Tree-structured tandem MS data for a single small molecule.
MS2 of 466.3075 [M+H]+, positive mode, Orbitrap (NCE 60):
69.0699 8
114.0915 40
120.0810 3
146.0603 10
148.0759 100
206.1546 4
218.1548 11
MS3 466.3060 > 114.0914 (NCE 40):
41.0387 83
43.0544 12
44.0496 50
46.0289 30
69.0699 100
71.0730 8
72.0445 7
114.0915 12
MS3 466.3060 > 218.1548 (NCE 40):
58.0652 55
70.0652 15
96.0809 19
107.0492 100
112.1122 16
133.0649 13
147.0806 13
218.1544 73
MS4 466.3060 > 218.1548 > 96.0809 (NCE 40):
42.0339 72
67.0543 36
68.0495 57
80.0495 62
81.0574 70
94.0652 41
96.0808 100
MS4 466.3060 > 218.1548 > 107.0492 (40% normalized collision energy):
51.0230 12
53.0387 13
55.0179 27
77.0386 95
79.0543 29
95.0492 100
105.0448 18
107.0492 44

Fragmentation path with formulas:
C28H40N3O3+ -(C22H28N2O2)-> C6H12NO+
C28H40N3O3+ -(C14H20N2O2)-> C14H20NO+ -(C8H10O)-> C6H10N+
C28H40N3O3+ -(C14H20N2O2)-> C14H20NO+ -(C7H13N)-> C7H7O+
Formula: C28H39N3O3
Smiles: CC(C)C(CN1CCC(C)(c2cccc(O)c2)C(C)C1)NC(=O)C1Cc2ccc(O)cc2CN1
Name: JDTic
